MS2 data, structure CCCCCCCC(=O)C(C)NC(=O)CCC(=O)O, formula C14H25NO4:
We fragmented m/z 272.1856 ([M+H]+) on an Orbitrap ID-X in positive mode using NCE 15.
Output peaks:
* 254.175|100
* 172.170|86
* 272.186|29
* 137.133|8
* 155.143|5
* 95.086|5
* 81.070|5
* 101.023|3
